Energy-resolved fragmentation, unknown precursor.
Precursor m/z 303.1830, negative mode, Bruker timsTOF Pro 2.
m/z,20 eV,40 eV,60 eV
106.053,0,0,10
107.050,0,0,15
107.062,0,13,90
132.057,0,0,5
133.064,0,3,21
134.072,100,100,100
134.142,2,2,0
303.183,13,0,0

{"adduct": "[M-H]-", "fragments": "134.072 C7H8N3-; 107.062 C6H7N2-; 107.050 C7H7O-; 106.053 C6H6N2-", "formula": "C16H24N4O2", "smiles": "COCCC1(CNC(=O)Nc2cnc(C3CC3)nc2)CCC1"}
